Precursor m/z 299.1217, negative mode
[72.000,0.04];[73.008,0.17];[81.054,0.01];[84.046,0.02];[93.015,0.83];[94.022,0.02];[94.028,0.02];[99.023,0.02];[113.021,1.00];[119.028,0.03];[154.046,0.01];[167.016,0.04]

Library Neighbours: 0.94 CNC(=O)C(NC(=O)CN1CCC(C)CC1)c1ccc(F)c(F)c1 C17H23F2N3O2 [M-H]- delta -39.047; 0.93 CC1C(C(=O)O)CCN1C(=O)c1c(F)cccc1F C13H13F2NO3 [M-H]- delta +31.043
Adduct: [M-H]-
Formula: C14H18F2N2O3
Precursor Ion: C14H17F2N2O3-
Smiles: CC(NC(=O)N1CCOC(CO)C1)c1ccc(F)c(F)c1
Instrument: Bruker timsTOF Pro 2
Collision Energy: 60 eV
Ccs: 165.3
